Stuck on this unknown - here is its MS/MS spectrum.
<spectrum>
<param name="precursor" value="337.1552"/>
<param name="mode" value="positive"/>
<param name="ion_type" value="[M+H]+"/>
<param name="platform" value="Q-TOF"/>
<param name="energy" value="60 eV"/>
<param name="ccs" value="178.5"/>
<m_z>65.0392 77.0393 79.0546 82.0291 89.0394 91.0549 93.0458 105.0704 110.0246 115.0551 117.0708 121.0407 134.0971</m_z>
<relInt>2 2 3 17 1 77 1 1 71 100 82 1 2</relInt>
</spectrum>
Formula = C20H20N2O3
Name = N-({bicyclo[4.2.0]octa-1,3,5-trien-7-yl}methyl)-2-{3,5-dioxo-4-azatricyclo[5.2.1.0,2,6]dec-8-en-4-yl}acetamide
Smiles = O=C(CN1C(=O)C2C3C=CC(C3)C2C1=O)NCC1Cc2ccccc21
